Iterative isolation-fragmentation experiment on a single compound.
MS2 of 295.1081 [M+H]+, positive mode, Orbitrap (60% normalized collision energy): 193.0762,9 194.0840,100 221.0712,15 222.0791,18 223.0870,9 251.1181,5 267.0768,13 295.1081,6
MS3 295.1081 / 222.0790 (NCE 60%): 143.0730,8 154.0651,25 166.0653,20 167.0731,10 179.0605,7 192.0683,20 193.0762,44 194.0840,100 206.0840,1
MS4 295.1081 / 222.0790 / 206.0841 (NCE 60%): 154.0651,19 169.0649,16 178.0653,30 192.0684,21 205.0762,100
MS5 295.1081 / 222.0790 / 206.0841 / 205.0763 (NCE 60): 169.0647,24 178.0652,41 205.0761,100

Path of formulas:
C17H15N2O3+, minus C3H5O2 gives C14H10N2O+, minus O gives C14H10N2+, minus H gives C14H9N2+
Which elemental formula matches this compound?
C17H14N2O3
Assign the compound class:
Organoheterocyclic compounds > Quinolines and derivatives > Quinoline carboxylic acids
Predicted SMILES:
c1cc(-c2ccncc2)cc2c1c(=O)c(C(=O)O)cn2CC
Which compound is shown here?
Rosoxacin
